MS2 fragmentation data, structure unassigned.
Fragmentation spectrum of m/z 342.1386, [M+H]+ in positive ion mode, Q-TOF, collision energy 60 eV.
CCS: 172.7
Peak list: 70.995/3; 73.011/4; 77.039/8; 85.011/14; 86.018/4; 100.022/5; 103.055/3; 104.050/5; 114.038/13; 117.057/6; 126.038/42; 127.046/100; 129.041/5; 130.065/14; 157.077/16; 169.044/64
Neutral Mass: 341.1310
Precursor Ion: C17H20N5OS+
Fragments: 169.044 C7H9N2OS+, 127.046 C6H9NS+, 126.038 C6H8NS+
Diagnostic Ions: 77.039 = phenyl
Formula: C17H19N5OS
Rdbe: 11
Groups: urea; benzene ring; pyrazole; thiazole
Smiles: Cc1nc(C)c(CNC(=O)NCc2cnn(-c3ccccc3)c2)s1
